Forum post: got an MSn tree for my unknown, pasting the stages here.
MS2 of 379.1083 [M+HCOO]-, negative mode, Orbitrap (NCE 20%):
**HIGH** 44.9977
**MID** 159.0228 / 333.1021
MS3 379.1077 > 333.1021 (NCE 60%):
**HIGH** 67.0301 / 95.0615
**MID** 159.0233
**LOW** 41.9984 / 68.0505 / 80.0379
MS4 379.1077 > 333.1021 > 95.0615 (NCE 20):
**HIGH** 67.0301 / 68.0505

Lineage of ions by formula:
C16H19N4O5S- -(CH2O2)-> C15H17N4O3S- -(C10H10N2O3S)-> C5H7N2-
Q: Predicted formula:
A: C15H18N4O3S
Q: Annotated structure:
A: CCn1cc(S(=O)(=O)N2CCCc3c(C(N)=O)cccc32)cn1
